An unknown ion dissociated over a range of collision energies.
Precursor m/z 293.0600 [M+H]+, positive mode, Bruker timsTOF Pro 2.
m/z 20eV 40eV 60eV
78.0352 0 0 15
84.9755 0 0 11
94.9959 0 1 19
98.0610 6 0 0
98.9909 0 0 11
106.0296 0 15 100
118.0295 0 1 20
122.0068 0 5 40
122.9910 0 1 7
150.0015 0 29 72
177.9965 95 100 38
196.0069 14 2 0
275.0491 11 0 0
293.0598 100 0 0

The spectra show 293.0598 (C13H13N2O4S+) as the strongest signal at low energy, with 106.0296 (C6H4NO+) taking its place at high energy.
Question: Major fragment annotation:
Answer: 275.0491 C13H11N2O3S+, 196.0069 C8H6NO3S+, 177.9965 C8H4NO2S+, 150.0015 C7H4NOS+, 122.0068 C6H4NS+, 106.0296 C6H4NO+, 78.0352 C5H4N+
Question: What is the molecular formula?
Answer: C13H12N2O4S
Question: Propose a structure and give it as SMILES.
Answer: O=C(O)C1CCN(C(=O)c2csc(-c3ccoc3)n2)C1
Question: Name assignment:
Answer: 1-[2-(furan-3-yl)-1,3-thiazole-4-carbonyl]pyrrolidine-3-carboxylic acid
